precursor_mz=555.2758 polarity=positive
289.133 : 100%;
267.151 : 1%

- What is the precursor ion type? [2M+Na]+
- Neutral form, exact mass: 266.1431
- Give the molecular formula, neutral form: C14H19FN2O2
- Which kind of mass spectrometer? Bruker timsTOF Pro 2
- Which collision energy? 20 eV
- CCS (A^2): 224.4
